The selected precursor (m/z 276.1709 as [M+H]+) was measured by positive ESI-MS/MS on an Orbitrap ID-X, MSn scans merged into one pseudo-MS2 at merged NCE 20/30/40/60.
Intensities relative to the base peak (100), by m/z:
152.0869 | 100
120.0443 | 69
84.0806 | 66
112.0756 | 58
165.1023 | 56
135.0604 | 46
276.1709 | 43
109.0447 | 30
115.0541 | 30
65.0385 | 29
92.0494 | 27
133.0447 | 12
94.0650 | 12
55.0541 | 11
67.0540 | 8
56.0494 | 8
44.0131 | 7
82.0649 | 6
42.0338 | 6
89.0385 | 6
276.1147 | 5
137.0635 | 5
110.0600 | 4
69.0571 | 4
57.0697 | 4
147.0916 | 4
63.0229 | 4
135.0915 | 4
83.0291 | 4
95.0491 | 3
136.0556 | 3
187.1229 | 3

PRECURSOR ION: C15H22N3O2+
FORMULA: C15H21N3O2
RDBE: 7
GROUPS: amide; secondary amine; benzene ring; pyrrolidine
SMILES: CCNC(=O)c1ccc(NC(=O)C2(C)CCNC2)cc1
